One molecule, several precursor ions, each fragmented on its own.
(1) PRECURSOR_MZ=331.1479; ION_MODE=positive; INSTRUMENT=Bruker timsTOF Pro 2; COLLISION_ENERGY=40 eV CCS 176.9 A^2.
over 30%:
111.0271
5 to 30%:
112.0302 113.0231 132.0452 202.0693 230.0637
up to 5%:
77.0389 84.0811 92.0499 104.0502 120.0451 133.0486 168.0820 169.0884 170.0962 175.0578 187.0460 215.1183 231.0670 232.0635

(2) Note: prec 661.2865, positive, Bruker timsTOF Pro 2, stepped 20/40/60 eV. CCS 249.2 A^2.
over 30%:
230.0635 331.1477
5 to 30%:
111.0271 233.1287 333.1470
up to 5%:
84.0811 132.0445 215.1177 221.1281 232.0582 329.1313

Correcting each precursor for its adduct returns 330.1406 from 331.1479 as [M+H]+, 330.1396 from 661.2865 as [2M+H]+.
{"formula": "C18H22N2O2S", "fragments": "from the [M+H]+ precursor, 230.0637 C13H12NOS+, 202.0693 C12H12NS+, 132.0452 C8H6NO+, 120.0451 C7H6NO+, 111.0271 C6H7S+", "smiles": "Cc1ccc(CNc2cccc(C(=O)N3CCCC(O)C3)c2)s1"}
